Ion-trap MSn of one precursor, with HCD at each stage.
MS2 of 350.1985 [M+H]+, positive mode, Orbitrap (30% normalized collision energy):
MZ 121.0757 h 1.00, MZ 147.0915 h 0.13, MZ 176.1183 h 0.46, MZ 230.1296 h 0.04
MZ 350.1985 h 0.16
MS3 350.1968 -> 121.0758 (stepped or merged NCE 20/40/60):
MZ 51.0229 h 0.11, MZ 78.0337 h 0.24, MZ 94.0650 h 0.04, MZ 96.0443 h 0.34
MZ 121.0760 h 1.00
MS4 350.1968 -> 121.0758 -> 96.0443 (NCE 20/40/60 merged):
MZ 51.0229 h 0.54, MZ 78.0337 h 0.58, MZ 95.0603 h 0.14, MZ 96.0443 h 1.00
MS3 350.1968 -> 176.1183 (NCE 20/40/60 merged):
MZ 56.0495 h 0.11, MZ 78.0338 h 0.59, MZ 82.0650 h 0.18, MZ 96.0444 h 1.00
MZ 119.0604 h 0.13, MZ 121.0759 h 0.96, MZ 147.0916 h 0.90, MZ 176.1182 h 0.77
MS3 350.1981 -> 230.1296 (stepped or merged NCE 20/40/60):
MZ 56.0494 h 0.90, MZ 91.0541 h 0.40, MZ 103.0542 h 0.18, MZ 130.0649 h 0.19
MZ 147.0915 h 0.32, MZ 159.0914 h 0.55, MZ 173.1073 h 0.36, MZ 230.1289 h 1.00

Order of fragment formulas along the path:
C20H24N5O+ -(C13H15N3O)-> C7H9N2+
C20H24N5O+ -(C10H10N2O)-> C10H14N3+
C20H24N5O+ -(C7H8N2)-> C13H16N3O+
1. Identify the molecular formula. C20H23N5O
2. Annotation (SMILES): O=C(CN1CCN(c2ccccn2)CC1)N1N=CCC1c1ccccc1
3. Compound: 1-(5-phenyl-4,5-dihydro-1H-pyrazol-1-yl)-2-[4-(pyridin-2-yl)piperazin-1-yl]ethanone
